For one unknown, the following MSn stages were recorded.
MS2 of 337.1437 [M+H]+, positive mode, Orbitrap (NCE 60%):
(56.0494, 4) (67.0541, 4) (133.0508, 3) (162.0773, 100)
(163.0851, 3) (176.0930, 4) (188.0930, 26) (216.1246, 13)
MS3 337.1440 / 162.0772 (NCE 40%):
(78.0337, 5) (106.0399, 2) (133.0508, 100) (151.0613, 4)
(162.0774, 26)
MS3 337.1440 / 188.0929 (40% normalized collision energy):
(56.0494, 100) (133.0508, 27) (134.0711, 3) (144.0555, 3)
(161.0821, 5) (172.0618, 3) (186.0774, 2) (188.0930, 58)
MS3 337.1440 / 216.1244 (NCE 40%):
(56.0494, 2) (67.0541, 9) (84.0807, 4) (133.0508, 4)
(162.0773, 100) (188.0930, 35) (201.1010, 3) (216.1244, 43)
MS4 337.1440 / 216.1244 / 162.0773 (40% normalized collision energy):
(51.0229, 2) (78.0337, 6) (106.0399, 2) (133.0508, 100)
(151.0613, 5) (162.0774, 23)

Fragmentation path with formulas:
C14H21N6O2S+, minus C7H13NO2S gives C7H8N5+
C14H21N6O2S+, minus C5H11NO2S gives C9H10N5+
C14H21N6O2S+, minus C3H7NO2S gives C11H14N5+, minus C4H6 gives C7H8N5+
Top-ranked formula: C14H20N6O2S. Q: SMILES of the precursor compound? Cn1ncc2c(N3CCC(NS(=O)(=O)C4CC4)CC3)ncnc21.
